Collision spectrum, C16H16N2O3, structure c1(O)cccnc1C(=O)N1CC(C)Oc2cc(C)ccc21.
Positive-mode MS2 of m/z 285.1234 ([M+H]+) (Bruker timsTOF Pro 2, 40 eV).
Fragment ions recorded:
94.029   999 (C5H4NO+),
94.066   46 (C6H8N+),
106.065   31 (C7H8N+),
107.049   22 (C7H7O+),
112.040   36,
119.086   45 (C9H11+),
122.024   150 (C6H4NO2+),
122.061   100 (C7H8NO+),
123.068   55 (C7H9NO+),
134.061   196 (C8H8NO+),
147.081   22 (C10H11O+),
148.077   30 (C9H10NO+),
149.084   40 (C9H11NO+),
163.100   118 (C10H13NO+),
164.108   824 (C10H14NO+)
